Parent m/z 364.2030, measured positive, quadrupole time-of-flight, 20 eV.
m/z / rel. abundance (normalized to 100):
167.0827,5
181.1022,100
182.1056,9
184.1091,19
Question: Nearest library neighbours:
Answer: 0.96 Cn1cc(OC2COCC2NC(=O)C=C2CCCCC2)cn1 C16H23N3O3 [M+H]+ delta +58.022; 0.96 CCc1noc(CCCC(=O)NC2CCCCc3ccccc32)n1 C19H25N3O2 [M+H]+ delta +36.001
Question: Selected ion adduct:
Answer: [M+H]+
Question: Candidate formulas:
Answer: C11H28ClF2N7O2 (-1.1 ppm), C22H25N3O2 (+2.9 ppm), C27H25N (-8.2 ppm), C15H30N3O5P (+9.4 ppm), C20H24F3N3 (+9.6 ppm); 41 CHNOPSFCl formulas within 10 ppm
Question: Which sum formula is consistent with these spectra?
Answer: C22H25N3O2
Question: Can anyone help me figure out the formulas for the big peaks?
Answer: 184.1091 C8H14N3O2+; 181.1022 C14H13+; 167.0827 C8H11N2O2+
Question: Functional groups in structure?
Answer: amide, benzene ring
Question: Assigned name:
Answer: N-(1-{[1,1'-biphenyl]-4-yl}ethyl)-3-[5-(propan-2-yl)-1,3,4-oxadiazol-2-yl]propanamide
Question: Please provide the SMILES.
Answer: CC(C)c1nnc(CCC(=O)NC(C)c2ccc(-c3ccccc3)cc2)o1
